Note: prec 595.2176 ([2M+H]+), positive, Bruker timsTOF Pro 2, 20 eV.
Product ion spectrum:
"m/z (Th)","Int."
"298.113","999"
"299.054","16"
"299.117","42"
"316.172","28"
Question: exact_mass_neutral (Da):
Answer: 297.1048
Question: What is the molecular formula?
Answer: C15H15N5S
Question: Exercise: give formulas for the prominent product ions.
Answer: 298.113 C15H16N5S+
